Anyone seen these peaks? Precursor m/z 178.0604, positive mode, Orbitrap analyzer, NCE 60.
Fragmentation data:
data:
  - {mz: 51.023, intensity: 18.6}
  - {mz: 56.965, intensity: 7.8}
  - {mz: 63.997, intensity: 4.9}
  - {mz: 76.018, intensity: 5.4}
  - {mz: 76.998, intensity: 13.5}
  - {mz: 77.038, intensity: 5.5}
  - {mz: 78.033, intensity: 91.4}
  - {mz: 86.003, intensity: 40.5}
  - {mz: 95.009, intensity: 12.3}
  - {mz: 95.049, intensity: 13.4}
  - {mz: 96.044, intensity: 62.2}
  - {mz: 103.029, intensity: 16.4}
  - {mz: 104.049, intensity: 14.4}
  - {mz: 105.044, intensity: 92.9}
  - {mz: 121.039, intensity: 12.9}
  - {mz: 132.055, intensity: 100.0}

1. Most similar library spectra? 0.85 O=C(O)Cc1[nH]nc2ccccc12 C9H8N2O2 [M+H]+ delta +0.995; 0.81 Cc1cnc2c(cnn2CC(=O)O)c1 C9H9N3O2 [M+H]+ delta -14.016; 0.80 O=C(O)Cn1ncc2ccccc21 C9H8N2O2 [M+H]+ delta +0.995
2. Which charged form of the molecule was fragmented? [M+H]+
3. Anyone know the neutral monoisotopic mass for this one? 177.0538
4. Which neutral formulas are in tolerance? C8H7N3O2 (-4.0 ppm)
5. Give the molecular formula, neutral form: C8H7N3O2
6. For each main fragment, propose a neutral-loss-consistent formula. 132.055 C7H6N3+, 103.029 C6H3N2+
7. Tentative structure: O=C(O)Cn1ncc2cccnc21
